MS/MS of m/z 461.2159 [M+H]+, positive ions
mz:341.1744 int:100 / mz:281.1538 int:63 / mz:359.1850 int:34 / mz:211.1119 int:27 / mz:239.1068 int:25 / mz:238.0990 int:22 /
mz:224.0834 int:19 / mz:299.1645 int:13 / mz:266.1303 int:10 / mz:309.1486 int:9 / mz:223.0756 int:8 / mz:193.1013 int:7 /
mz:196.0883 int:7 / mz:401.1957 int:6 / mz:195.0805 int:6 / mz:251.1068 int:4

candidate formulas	C25H31F2N2O2P (-1.1 ppm), C19H39ClFN2O3PS (-1.2 ppm), C25H32O8 (-2.4 ppm), C17H33FN2O11 (+3.9 ppm), C16H35Cl2FN8S (+4.3 ppm); 95 CHNOPSFCl formulas within 5 ppm
formula	C25H32O8
fragments	359.1850 C21H27O5+, 341.1744 C21H25O4+, 281.1538 C19H21O2+, 239.1068 C16H15O2+, 211.1119 C15H15O+
smiles	COC(=O)C1(C)CCC(OC(C)=O)C2(C)c3c(O)cc(C(C)C)cc3C(=O)C(OC(C)=O)C12
instrument	Orbitrap ID-X, MSn scans merged into one pseudo-MS2
collision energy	merged NCE 15/20/40/60
